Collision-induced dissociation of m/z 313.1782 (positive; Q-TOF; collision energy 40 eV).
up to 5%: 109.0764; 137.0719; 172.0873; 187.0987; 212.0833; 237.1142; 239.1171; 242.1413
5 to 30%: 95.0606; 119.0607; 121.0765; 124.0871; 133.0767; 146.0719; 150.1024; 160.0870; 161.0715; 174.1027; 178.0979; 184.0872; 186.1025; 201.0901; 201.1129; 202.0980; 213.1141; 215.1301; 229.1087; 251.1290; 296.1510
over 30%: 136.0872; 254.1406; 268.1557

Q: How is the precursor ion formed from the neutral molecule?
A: [M+H]+
Q: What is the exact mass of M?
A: 312.1699
Q: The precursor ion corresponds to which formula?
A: C16H21N6O+
Q: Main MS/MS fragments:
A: 268.1557 C15H18N5+; 254.1406 C14H16N5+; 136.0872 C7H10N3+
Q: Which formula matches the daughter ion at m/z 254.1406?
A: C14H16N5+
Q: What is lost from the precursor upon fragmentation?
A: CH3NO (formamide (or NH3 + CO)) to 268.1557
Q: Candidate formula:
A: C16H20N6O
Q: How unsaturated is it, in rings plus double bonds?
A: 10
Q: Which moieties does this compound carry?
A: lactam; aniline nitrogen; pyrazole; pyrimidine
Q: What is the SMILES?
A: C1CC(=O)NC(c2cnn(C)c2)C1Nc1ccnc(C2CC2)n1
